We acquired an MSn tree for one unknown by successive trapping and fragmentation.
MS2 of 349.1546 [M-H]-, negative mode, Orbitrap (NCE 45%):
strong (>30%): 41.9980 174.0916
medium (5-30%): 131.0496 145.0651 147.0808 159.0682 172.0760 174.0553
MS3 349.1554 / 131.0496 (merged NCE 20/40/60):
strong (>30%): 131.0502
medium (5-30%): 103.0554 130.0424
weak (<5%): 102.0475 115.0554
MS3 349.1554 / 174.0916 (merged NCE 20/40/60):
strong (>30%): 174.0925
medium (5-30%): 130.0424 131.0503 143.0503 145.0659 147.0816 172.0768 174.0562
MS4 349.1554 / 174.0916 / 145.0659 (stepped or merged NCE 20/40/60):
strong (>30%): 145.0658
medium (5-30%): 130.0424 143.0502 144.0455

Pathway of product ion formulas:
C21H21N2O3-, minus C12H14N2O2 gives C9H7O-
C21H21N2O3-, minus C10H9NO2 gives C11H12NO-, minus CH3N gives C10H9O-
{"formula": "C21H22N2O3", "smiles": "C(Cc1ccccc1C(N)=O)C(=O)N1Cc2ccc(O)cc2C2(CC2)C1"}
